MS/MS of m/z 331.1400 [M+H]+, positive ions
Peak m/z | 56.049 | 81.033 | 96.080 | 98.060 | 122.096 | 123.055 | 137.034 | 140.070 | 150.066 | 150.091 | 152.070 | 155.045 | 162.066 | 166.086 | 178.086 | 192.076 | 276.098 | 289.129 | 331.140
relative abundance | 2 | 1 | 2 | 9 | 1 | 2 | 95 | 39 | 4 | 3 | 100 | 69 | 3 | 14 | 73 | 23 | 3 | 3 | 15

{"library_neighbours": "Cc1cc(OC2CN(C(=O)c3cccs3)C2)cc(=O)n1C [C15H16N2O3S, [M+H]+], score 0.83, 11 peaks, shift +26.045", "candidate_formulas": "C16H18N4O4 (-0.2 ppm), C12H22F3N2O3P (+2.1 ppm), C11H19ClN8O2 (+2.3 ppm); 27 CHNOPSFCl formulas within 5 ppm", "formula": "C16H18N4O4", "fragments": "192.076 C9H10N3O2+, 178.086 C10H12NO2+, 166.086 C9H12NO2+, 152.070 C8H10NO2+, 150.066 C7H8N3O+, 140.070 C7H10NO2+, 137.034 C6H5N2O2+, 98.060 C5H8NO+", "rdbe": "10", "name": "6-(3-((1,6-dimethyl-2-oxo-1,2-dihydropyridin-4-yl)oxy)azetidine-1-carbonyl)-2-methylpyridazin-3(2H)-one", "smiles": "Cc1cc(OC2CN(C(=O)c3ccc(=O)n(C)n3)C2)cc(=O)n1C", "instrument": "Orbitrap ID-X", "collision_energy": "NCE 30%"}
